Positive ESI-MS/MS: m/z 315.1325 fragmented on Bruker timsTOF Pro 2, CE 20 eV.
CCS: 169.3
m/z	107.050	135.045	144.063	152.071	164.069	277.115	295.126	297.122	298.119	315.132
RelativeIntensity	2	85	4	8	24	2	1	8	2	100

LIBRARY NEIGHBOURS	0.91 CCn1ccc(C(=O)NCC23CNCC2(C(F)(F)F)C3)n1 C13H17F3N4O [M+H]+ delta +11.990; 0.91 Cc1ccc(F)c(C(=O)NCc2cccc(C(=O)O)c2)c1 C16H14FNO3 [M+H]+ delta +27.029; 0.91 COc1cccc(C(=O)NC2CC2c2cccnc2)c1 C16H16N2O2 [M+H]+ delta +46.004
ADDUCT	[M+H]+
CANDIDATE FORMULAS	C17H21ClF2O (+1.0 ppm), C15H17F3N2O2 (+3.2 ppm), C14H28Cl2OS (+4.6 ppm); 48 CHNOPSFCl formulas within 10 ppm
FORMULA	C15H17F3N2O2
RDBE	7
SMILES	COc1cccc(C(=O)NCC23CNCC2(C(F)(F)F)C3)c1
